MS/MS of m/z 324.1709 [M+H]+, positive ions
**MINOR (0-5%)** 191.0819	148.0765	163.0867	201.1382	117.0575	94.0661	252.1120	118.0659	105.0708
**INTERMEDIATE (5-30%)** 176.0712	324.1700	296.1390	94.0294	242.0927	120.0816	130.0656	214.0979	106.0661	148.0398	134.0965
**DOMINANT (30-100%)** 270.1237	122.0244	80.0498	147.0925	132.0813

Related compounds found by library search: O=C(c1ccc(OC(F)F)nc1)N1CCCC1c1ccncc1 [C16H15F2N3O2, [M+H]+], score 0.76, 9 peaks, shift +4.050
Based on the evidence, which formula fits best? C19H21N3O2
Elemental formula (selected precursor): C19H22N3O2+
Give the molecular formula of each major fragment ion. 270.1237 C15H16N3O2+, 122.0244 C6H4NO2+, 80.0498 C5H6N+
Q: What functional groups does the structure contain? amide, pyridine, pyrrolidine
Q: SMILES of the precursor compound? O=C(c1ccnc(OC2CCC2)c1)N1CCCC1c1ccncc1
Which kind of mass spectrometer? Bruker timsTOF Pro 2
Energy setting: 40 eV
Collision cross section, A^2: 191.9
